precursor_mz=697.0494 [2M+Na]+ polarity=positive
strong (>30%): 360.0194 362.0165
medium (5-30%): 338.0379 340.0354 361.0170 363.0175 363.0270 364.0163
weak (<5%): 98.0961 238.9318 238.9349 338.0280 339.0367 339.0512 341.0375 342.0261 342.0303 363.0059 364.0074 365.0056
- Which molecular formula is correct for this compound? C13H17Cl2NO3S
- Determine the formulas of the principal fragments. 360.0194 C13H17Cl2NNaO3S+
- Give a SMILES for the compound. COc1c(S(=O)(=O)N2CCCCCC2)ccc(Cl)c1Cl
- MS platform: Bruker timsTOF Pro 2
- Collision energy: 40 eV
- Collision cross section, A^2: 250.8
